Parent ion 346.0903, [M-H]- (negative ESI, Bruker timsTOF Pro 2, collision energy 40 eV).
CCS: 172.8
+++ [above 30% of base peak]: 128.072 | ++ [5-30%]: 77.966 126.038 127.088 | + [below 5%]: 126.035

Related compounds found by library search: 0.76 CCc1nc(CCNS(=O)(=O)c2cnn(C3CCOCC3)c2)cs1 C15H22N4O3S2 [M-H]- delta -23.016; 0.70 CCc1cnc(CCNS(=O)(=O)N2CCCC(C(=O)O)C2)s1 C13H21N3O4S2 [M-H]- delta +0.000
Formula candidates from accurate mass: C13H21N3O4S2 (+0.7 ppm), C10H22NO10P (-1.6 ppm), C12H20ClF2NO6 (+8.2 ppm); 84 CHNOPSFCl formulas within 10 ppm
What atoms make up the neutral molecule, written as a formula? C13H21N3O4S2
Label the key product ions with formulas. 128.072 C6H10NO2-; 126.038 C6H8NS-; 77.966 NO2S-
Double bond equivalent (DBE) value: 5
Top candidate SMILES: c1(CCNS(=O)(=O)N2CCC(C(=O)O)CC2)ncc(CC)s1
